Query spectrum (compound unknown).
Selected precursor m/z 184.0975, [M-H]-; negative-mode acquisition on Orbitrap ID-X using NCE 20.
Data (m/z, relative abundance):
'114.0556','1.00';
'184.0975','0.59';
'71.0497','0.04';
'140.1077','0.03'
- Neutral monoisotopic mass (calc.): 185.1052
- Exercise: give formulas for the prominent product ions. 140.1077 C8H14NO-; 114.0556 C5H8NO2-; 71.0497 C4H7O-
- Fragment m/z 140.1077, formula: C8H14NO-
- What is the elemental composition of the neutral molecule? C9H15NO3
- Functional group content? carboxylic acid, amide, pyrrolidine
- Predicted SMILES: CC(C)C(=O)N1CCCC1C(=O)O
